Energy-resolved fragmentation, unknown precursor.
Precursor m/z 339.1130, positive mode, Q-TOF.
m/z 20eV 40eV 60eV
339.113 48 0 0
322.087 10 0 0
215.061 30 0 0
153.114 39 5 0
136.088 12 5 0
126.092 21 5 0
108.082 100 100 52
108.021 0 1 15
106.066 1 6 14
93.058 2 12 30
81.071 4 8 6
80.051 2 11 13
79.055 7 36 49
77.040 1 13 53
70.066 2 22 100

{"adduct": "[M+H]+", "fragments": "215.061 C7H11N4O2S+; 153.114 C7H13N4+; 136.088 C7H10N3+; 79.055 C6H7+; 77.040 C6H5+", "formula": "C14H18N4O4S", "smiles": "COc1cccc(O)c1S(=O)(=O)NCc1cn(C2CCC2)nn1"}
